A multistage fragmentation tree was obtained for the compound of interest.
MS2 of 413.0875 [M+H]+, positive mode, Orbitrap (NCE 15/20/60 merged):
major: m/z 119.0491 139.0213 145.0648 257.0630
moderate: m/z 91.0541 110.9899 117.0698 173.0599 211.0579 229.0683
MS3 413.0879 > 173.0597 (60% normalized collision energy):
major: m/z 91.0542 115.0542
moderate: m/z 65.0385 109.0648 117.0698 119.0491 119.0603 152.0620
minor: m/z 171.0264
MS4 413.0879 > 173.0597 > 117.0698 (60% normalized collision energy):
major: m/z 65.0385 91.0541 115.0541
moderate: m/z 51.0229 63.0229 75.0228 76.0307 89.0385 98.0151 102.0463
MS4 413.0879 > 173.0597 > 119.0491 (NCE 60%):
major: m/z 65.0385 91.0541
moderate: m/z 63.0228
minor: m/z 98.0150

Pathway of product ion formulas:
C22H21O4S2+ -(C11H12O2S2)-> C11H9O2+ -(C2O2)-> C9H9+
C22H21O4S2+ -(C11H12O2S2)-> C11H9O2+ -(C3H2O)-> C8H7O+
- Molecular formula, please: C22H20O4S2
- Write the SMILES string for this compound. C(=O)(c1ccc(C)cc1)C(CC(=O)c1ccsc1)S(=O)(=O)c1ccc(C)cc1
